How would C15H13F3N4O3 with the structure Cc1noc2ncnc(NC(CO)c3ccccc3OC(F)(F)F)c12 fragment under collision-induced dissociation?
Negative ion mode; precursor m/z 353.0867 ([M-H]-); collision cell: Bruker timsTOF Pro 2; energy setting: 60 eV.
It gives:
#1 161.047 = 100 "C7H5N4O-"
#2 84.991 = 34 "CF3O-"
#3 133.052 = 20 "C6H5N4-"
#4 148.039 = 8
#5 91.031 = 6
#6 147.031 = 4 "C6H3N4O-"
#7 159.031 = 3 "C7H3N4O-"
#8 118.041 = 3 "C6H4N3-"
Collision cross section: 173.3
